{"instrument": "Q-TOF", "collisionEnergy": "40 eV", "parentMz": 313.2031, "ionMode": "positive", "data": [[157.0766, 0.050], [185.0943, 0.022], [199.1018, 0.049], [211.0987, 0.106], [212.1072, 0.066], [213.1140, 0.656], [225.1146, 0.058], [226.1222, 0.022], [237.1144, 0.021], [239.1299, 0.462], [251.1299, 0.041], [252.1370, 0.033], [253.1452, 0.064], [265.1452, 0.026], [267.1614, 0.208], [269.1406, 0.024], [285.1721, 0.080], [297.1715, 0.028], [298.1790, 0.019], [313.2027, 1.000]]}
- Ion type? [M+H]+
- Suggest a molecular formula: C18H24N4O
- Fragmentation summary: 285.1721 C16H21N4O+, 267.1614 C16H19N4+, 253.1452 C15H17N4+, 251.1299 C15H15N4+, 239.1299 C14H15N4+, 225.1146 C13H13N4+, 213.1140 C12H13N4+, 211.0987 C12H11N4+
- Putative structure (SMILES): CCOCC1CCN(c2cc(N(C)c3ccccc3)ncn2)C1
